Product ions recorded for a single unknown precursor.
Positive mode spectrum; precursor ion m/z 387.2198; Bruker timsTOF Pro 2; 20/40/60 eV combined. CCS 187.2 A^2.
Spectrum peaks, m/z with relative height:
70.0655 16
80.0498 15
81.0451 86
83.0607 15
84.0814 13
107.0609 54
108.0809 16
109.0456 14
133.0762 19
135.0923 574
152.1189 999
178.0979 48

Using [M+H]+, the arithmetic 387.2198 - 1.0073 gives 386.2125 Da for M.
Formula: C21H27FN4O2, +1.9 ppm, RDBE 10 (one of 67 candidates at 10 ppm).
Going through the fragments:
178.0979 C9H12N3O+, loss of C12H16FNO
107.0609 C6H7N2+, loss of C15H21FN2O2
81.0451 C4H5N2+, loss of C17H23FN2O2
Substructures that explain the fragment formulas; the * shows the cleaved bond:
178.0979 *C(=O)N1CCCCC1c1cc[nH]n1
107.0609 *CCC(*)c1cc[nH]n1
81.0451 *C(*)c1cc[nH]n1
Best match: N-{[4-(4-fluorophenyl)oxan-4-yl]methyl}-2-(1H-pyrazol-3-yl)piperidine-1-carboxamide (C21H27FN4O2), SMILES C1CCN(C(=O)NCC2(c3ccc(F)cc3)CCOCC2)C(c2cc[nH]n2)C1
